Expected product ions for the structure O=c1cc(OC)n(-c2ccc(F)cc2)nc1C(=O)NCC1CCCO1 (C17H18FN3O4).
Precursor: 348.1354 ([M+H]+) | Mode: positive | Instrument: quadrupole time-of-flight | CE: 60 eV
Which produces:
[
[74.0153,5]
[75.0230,13] C6H3+
[83.0294,2]
[93.0574,5] C6H7N+
[95.0295,100] C6H4F+
[110.0407,2]
[111.0482,5]
[123.0358,6]
]
Ion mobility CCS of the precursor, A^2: 183.4
